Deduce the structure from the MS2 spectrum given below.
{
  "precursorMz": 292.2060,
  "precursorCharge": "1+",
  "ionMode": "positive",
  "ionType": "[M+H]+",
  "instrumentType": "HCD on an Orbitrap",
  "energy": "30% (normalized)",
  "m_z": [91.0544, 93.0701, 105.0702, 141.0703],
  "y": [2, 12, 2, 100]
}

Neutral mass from [M+H]+: 292.2060 - 1.0073 = 291.1987 Da.
Accurate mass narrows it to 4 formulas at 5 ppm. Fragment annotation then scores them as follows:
C21H25N +0.1 ppm, 100%
C11H23F2N7 +1.5 ppm, 10%
C18H26FNO -3.8 ppm, 14%
Final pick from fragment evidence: C21H25N, at +0.1 ppm, RDBE 10.
Candidate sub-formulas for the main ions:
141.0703 C11H9+, loss of C10H17N
93.0701 C7H9+, loss of C14H17N
Answer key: terbinafine (C21H25N); SMILES CN(CC=CC#CC(C)(C)C)Cc1cccc2ccccc12
Name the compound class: Benzenoids / Naphthalenes
